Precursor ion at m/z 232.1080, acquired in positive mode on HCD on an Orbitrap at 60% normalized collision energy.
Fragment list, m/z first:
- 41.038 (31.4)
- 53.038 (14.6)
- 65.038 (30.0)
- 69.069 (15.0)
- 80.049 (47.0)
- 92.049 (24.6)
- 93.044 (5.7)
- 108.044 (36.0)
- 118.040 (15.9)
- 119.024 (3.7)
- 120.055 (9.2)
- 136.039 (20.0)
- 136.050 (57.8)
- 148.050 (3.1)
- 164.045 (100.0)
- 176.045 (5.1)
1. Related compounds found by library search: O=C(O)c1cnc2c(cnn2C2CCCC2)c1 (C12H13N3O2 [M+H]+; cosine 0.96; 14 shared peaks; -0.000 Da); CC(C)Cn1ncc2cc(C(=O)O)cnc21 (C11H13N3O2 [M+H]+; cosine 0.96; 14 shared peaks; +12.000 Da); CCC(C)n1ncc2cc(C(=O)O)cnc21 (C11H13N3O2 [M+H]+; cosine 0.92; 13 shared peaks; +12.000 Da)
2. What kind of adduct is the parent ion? [M+H]+
3. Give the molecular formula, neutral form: C12H13N3O2
4. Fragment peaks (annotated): 176.045 C8H6N3O2+, 164.045 C7H6N3O2+, 136.050 C6H6N3O+, 120.055 C6H6N3+, 118.040 C6H4N3+, 69.069 C5H9+, 53.038 C4H5+, 41.038 C3H5+
5. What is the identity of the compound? 1-(1-cyclopropylethyl)-1H-pyrazolo[3,4-b]pyridine-5-carboxylic acid
6. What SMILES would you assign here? CC(C1CC1)n1ncc2cc(C(=O)O)cnc21
